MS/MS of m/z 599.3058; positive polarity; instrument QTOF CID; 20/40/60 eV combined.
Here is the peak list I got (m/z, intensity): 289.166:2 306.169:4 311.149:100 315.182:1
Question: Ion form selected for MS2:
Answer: [2M+Na]+
Question: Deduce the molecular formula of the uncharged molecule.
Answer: C15H20N4O2
Question: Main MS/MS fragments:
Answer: 311.149 C15H20N4NaO2+
